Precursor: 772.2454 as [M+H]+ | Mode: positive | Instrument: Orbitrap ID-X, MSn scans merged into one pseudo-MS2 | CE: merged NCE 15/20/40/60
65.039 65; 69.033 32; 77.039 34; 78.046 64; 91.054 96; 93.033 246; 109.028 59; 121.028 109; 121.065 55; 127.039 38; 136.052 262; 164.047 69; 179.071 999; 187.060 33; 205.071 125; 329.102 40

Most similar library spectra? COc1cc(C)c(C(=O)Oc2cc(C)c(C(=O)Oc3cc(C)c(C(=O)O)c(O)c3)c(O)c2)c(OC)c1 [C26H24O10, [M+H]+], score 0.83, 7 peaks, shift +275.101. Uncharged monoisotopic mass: 771.2374. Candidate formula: C37H41NO17. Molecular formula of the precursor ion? C37H42NO17+. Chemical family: Phenylpropanoids and polyketides > Tannins > Hydrolyzable tannins. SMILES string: COc1cc(C)c(C(=O)Oc2cc(C)c(C(=O)Oc3cc(C)c(C(=O)NC(C)C(=O)O)c(O)c3)c(OC3OC(CO)C(O)C(O)C3OC(C)=O)c2)c(OC)c1. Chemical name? Amidepsine H.
